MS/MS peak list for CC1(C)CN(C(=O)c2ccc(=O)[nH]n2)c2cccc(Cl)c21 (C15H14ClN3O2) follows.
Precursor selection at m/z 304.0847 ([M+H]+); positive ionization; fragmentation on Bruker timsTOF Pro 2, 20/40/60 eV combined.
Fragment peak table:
{"peaks": {"95.0246": 35,"123.0195": 89,"131.0735": 8,"140.0266": 8,"166.0420": 10,"182.0736": 31,"268.1092": 6,"304.0856": 100}}
